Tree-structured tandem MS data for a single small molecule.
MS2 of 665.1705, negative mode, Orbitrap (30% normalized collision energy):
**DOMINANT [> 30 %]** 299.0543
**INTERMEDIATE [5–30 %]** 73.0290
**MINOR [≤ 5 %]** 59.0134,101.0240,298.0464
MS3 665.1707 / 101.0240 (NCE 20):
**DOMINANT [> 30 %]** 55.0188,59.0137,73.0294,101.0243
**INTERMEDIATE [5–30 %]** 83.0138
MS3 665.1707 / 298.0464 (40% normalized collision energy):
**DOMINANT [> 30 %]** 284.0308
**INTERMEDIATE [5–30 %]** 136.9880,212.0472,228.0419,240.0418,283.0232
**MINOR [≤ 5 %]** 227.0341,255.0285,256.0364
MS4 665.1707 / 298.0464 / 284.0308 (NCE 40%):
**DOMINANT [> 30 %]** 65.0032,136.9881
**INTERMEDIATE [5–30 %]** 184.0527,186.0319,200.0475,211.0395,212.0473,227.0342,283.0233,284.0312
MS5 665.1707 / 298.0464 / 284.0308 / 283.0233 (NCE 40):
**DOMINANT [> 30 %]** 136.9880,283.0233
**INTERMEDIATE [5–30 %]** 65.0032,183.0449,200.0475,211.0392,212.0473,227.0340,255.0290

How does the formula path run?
C30H33O17-, minus C26H28O14 gives C4H5O3-
C30H33O17-, minus C14H23O11 gives C16H10O6-, minus CH2 gives C15H8O6-, minus H gives C15H7O6-
Adduct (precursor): [M-H]-. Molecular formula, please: C30H34O17. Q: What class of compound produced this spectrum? Phenylpropanoids and polyketides > Flavonoids > Flavonoid glycosides. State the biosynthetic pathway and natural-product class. Shikimates and Phenylpropanoids; Flavonoids; Flavones. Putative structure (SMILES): COc1ccc(-c2cc(=O)c3c(O)cc(OC4OC(CO)C(O)C(O)C4OC4OC(COC(C)=O)C(O)C(O)C4O)c(O)c3o2)cc1. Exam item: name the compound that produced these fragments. 7-[2-O-(6-O-Acetyl-beta-D-allopyranosyl)-beta-D-glucopyranosyloxy]-5,8-dihydroxy-4'-methoxyflavone. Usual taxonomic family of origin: Lamiaceae.
